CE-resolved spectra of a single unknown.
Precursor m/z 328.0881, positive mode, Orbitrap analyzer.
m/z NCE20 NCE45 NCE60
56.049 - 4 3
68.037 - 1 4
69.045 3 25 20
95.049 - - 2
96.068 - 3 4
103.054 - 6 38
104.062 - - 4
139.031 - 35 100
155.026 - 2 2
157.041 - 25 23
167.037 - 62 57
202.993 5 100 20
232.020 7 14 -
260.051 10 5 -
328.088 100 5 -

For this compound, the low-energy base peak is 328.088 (C14H19ClN3O2S+) and the high-energy base peak is 139.031 (C8H8Cl+).
{"adduct": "[M+H]+", "fragments": "232.020 C9H11ClNO2S+, 202.993 C8H8ClO2S+, 139.031 C8H8Cl+, 103.054 C8H7+, 69.045 C3H5N2+", "formula": "C14H18ClN3O2S", "smiles": "Cc1cc(S(=O)(=O)NCCCn2ccnc2)c(C)cc1Cl"}
